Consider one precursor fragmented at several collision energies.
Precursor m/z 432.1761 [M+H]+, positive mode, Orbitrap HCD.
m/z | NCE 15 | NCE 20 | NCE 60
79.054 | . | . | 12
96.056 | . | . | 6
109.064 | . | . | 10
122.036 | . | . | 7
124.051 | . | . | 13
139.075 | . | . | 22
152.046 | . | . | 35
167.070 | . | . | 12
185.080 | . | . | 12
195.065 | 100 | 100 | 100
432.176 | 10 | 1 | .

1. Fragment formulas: 195.065 C10H11O4+; 167.070 C9H11O3+; 139.075 C8H11O2+
2. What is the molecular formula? C21H25N3O7
3. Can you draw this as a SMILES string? COc1cc(C(=O)Nc2cc(C(=O)N3CCOCC3)cn(C)c2=O)cc(OC)c1OC
